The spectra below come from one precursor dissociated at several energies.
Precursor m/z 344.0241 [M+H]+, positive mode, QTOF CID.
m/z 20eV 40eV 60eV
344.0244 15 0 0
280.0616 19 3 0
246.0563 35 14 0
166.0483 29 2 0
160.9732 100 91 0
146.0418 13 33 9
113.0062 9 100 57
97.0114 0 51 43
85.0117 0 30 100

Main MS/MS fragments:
166.0483 C6H7F3NO+; 146.0418 C6H6F2NO+
Which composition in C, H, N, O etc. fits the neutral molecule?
C11H12F3NO4S2
Structure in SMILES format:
Cc1ccc(S(=O)(=O)N2CCC(C(=O)O)(C(F)(F)F)C2)s1
